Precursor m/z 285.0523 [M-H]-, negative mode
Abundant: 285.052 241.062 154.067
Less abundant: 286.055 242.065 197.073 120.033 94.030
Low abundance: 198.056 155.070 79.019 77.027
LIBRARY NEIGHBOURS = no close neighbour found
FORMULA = C14H10N2O5
GROUPS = carboxylic acid, benzene ring, furan, pyrimidine
SMILES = Cc1oc2[nH]c(=O)n(-c3ccccc3)c(=O)c2c1C(=O)O
INSTRUMENT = Bruker timsTOF Pro 2
COLLISION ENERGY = 20/40/60 eV combined
CCS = 160.3
